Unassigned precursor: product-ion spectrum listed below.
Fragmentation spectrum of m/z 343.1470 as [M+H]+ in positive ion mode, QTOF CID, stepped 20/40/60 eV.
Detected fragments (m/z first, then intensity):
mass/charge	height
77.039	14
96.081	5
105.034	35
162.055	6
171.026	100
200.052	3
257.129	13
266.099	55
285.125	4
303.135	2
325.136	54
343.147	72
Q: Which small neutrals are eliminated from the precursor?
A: H2O (water) to 325.136
Q: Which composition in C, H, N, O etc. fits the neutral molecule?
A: C16H20F2N2O4
Q: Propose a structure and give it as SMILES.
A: c1ccc2c(c1CN1CCCC(O)(CC(=O)NC)C1)OC(F)(F)O2
